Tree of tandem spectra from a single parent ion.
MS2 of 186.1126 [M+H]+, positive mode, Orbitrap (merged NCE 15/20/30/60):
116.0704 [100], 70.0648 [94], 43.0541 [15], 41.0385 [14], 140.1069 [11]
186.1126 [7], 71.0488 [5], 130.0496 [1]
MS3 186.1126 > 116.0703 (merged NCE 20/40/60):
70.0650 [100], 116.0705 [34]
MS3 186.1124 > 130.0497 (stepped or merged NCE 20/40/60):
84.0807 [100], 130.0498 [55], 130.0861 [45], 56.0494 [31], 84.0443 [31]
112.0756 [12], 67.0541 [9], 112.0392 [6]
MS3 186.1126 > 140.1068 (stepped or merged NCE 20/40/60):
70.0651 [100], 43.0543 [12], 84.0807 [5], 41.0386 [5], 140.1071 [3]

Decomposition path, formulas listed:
C9H16NO3+ -(C4H6O)-> C5H10NO2+
C9H16NO3+ -(C4H8)-> C5H8NO3+
C9H16NO3+ -(CH2O2)-> C8H14NO+
1. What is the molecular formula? C9H15NO3
2. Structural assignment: CC(C)C(=O)N1CCCC1C(=O)O
